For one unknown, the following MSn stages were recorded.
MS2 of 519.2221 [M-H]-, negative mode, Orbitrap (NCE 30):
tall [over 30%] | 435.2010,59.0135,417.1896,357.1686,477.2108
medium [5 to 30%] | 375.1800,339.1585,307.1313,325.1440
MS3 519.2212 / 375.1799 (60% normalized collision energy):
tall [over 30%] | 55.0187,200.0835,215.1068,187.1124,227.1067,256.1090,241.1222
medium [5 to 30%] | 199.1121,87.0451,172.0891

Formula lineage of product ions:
C27H35O10-, minus C6H8O4 gives C21H27O6-
FORMULA: C27H36O10
SMILES: COC(=O)C1(C)C(OC(C)=O)CC(OC(C)=O)C2(C)c3c(O)cc(C(C)C)cc3C(O)C(OC(C)=O)C12
